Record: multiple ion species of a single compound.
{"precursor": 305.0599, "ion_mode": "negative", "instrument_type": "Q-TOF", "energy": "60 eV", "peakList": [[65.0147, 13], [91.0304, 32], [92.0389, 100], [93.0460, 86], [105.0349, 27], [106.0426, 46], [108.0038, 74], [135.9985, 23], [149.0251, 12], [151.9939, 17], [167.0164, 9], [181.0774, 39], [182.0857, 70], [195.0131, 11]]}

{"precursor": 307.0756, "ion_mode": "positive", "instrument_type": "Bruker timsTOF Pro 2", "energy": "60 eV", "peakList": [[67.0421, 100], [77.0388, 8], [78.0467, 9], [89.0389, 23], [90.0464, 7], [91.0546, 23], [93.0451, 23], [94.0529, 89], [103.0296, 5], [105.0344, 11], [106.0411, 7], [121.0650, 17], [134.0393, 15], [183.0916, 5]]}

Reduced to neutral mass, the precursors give 306.0672 from 305.0599 as [M-H]-; 306.0683 from 307.0756 as [M+H]+.
Which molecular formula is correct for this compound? C14H14N2O4S. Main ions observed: from the [M-H]- precursor, 108.0038 C6H4S-, 106.0426 C7H6O-, 93.0460 C5H5N2-, 92.0389 C5H4N2-, 91.0304 C5H3N2-. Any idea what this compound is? methyl 3-methyl-4-[(pyridin-4-yl)sulfamoyl]benzoate. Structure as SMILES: COC(=O)c1ccc(S(=O)(=O)Nc2ccncc2)c(C)c1.
